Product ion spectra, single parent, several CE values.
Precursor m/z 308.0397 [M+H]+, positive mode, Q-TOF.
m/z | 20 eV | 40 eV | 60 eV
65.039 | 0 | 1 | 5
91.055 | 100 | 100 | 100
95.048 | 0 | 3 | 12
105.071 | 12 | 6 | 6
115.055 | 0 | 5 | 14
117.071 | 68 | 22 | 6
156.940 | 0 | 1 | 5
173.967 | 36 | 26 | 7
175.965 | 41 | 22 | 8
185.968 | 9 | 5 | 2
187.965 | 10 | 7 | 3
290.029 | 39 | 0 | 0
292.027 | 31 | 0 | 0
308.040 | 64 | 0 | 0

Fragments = 290.029 C13H13BrN3+, 173.967 C4H5BrN3+, 117.071 C9H9+, 115.055 C9H7+, 105.071 C8H9+, 91.055 C7H7+
Formula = C13H14BrN3O
Smiles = n1cc(Br)cnc1NC(CO)Cc1ccccc1
Name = 2-[(5-bromopyrimidin-2-yl)amino]-3-phenylpropan-1-ol
